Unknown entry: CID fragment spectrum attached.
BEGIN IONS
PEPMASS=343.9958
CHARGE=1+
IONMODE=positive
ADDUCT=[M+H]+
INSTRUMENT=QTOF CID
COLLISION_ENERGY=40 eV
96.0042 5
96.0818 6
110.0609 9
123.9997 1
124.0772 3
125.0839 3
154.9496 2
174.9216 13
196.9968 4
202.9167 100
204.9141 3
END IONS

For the [M+H]+ case the neutral comes to 343.9958 - 1.0073 = 342.9885 Da.
Elemental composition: C13H14BrNO3S, +2.2 ppm, RDBE 7.
Main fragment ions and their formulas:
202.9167 C6H4BrOS+, loss of C7H11NO2
174.9216 C5H4BrS+, loss of C8H11NO3
125.0839 C7H11NO+, loss of C6H4BrO2S
110.0609 C6H8NO+, loss of C7H7BrO2S
96.0818 C6H10N+, loss of C7H5BrO3S
96.0042 C5H4S+, loss of C8H11BrNO3
Structural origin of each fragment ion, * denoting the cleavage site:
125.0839 *C(C)(C)C(=O)NCC#C
The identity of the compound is C#CCNC(=O)C(C)(C)S(=O)(=O)c1ccc(Br)cc1, formula C13H14BrNO3S.
